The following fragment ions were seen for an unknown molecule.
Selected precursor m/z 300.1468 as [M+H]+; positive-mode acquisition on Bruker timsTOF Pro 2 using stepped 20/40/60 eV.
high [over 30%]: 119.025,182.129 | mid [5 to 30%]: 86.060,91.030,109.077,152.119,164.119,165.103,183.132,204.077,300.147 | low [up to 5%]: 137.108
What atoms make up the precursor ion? C15H18N5O2+. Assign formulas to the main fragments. 204.077 C10H10N3O2+, 182.129 C9H16N3O+, 164.119 C9H14N3+, 152.119 C8H14N3+, 119.025 C6H3N2O+, 109.077 C6H9N2+, 91.030 C5H3N2+, 86.060 C4H8NO+. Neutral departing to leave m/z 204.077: C5H8N2. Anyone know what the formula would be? C15H17N5O2. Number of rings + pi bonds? 10. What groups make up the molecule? amide; nitrile; pyrazole. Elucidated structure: CCn1cc(C2OCCC2NC(=O)c2c[nH]c(C#N)c2)cn1. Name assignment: 5-cyano-N-[(2R,3S)-2-(1-ethyl-1H-pyrazol-4-yl)oxolan-3-yl]-1H-pyrrole-3-carboxamide.
